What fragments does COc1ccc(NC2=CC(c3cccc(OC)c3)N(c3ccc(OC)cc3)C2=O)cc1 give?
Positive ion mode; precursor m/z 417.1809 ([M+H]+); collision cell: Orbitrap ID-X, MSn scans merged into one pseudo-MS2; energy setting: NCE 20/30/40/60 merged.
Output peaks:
mz <- c(77.038, 92.026, 121.065, 134.060, 148.076, 180.081, 208.076, 220.076, 223.099, 233.084, 234.092, 235.099, 236.071, 242.118, 250.086, 251.094, 266.118, 279.089, 294.113, 417.181)
intensity <- c(84, 85, 158, 213, 65, 97, 201, 70, 289, 68, 83, 77, 69, 190, 57, 254, 1000, 134, 764, 540)
annotation <- c("C6H5+", "C6H4O+", "C8H9O+", "C8H8NO+", "C9H10NO+", "C13H10N+", "C14H10NO+", "C15H10NO+", "C15H13NO+", "C16H11NO+", "C16H12NO+", "C16H13NO+", "C15H10NO2+", "C15H16NO2+", "C16H12NO2+", "C16H13NO2+", "C17H16NO2+", "C17H13NO3+", "C18H16NO3+", "C25H25N2O4+")
